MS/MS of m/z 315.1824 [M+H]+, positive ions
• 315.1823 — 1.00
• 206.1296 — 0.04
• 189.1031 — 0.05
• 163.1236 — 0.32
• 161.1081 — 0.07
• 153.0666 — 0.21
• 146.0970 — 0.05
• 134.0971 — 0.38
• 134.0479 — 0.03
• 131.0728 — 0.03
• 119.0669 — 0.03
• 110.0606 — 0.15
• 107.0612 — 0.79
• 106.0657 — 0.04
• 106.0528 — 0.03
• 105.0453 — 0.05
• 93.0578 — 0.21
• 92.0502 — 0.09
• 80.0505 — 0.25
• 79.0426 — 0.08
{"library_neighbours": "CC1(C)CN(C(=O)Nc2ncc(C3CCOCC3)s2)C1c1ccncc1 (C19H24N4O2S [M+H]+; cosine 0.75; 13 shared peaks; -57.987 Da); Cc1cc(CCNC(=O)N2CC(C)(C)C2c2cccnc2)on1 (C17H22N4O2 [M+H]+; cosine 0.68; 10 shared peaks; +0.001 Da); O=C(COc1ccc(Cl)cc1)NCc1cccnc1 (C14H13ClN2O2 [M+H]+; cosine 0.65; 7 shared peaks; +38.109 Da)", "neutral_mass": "314.1743", "formula": "C17H22N4O2", "smiles": "Cc1cc(CCNC(=O)N2CC(C)(C)C2c2ccncc2)on1", "name": "3,3-dimethyl-N-[2-(3-methyl-1,2-oxazol-5-yl)ethyl]-2-(pyridin-4-yl)azetidine-1-carboxamide", "instrument": "Bruker timsTOF Pro 2", "collision_energy": "stepped 20/40/60 eV", "ccs": "174.8"}
